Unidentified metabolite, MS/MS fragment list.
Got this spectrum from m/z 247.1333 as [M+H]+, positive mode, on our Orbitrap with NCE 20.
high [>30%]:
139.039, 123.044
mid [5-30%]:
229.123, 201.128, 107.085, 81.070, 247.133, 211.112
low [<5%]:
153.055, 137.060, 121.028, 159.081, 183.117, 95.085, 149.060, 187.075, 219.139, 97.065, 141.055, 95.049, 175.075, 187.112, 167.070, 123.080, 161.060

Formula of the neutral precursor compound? C15H18O3. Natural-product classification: Terpenoids; Sesquiterpenoids. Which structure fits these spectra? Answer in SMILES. CC1=CCCC2(C)OC2C(=O)c2c(C)coc2C1. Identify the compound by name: Zederone. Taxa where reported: Curcuma zedoaria, Curcuma aromatica, Curcuma picta, Curcuma xanthorrhiza and 7 more.
